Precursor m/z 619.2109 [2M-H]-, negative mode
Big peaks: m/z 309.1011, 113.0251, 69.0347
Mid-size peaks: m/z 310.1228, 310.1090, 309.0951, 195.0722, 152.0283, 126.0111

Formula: C15H19ClN2O3
Precursor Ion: C30H37Cl2N4O6-
Fragments: 309.1011 C15H18ClN2O3-, 152.0283 C8H7ClN-, 126.0111 C6H5ClN-, 113.0251 C5H5O3-, 69.0347 C4H5O-
Smiles: O=C(O)CCCC(=O)N1CCN(c2ccccc2Cl)CC1
Instrument: Bruker timsTOF Pro 2
Collision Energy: 60 eV
Ccs: 238.4
